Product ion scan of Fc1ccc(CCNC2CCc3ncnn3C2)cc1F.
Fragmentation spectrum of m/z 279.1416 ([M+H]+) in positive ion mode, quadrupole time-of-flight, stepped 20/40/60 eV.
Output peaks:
strong (>30%): 141.052 [C8H7F2+] 279.142 [C14H17F2N4+]
medium (5-30%): 96.056 [C4H6N3+] 101.039 [C8H5+] 121.045 [C8H6F+] 122.072 [C6H8N3+] 196.093 [C11H12F2N+]
weak (<5%): 75.023 [C6H3+] 84.056 [C3H6N3+] 91.055 [C7H7+] 115.036 [C6H5F2+] 129.045
